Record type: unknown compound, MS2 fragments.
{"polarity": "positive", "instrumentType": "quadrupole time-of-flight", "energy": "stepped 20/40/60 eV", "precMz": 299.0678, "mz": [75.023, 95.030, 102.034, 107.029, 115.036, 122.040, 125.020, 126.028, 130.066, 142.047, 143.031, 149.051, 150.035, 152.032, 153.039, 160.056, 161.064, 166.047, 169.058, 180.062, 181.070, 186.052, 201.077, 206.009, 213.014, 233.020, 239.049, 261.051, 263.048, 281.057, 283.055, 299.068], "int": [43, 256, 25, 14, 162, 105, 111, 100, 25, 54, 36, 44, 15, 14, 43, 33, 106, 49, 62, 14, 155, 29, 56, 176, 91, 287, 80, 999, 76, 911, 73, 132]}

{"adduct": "[M+H]+", "neutral_losses": "H2O (water) to 281.057, H4O2 (two waters) to 263.048", "formula": "C10H13F3N2O3S", "smiles": "CC(O)CNc1ccc(S(N)(=O)=O)cc1C(F)(F)F"}
